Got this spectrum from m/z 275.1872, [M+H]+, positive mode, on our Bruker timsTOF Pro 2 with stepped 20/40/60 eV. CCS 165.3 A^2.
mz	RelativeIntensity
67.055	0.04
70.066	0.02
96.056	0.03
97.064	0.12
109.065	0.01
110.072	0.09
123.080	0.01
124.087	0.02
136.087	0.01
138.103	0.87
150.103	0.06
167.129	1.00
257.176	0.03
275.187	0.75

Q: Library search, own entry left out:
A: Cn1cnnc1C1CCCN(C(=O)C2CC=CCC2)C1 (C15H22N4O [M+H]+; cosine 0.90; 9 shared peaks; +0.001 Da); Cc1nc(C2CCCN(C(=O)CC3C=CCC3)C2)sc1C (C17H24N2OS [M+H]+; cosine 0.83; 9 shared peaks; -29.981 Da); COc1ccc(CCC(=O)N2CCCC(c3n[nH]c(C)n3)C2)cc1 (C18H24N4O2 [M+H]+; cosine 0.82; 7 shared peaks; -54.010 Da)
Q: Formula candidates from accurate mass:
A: C15H22N4O (+2.1 ppm), C13H27N2O2P (-4.0 ppm), C14H27ClN2O (-4.6 ppm), C10H22F4N4 (+6.8 ppm); 8 CHNOPSFCl formulas within 10 ppm
Q: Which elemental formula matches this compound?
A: C15H22N4O
Q: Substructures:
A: amide, piperidine
Q: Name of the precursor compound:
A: 2-(cyclopent-2-en-1-yl)-1-[3-(4-methyl-4H-1,2,4-triazol-3-yl)piperidin-1-yl]ethan-1-one
Q: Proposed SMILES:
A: Cn1cnnc1C1CCCN(C(=O)CC2C=CCC2)C1
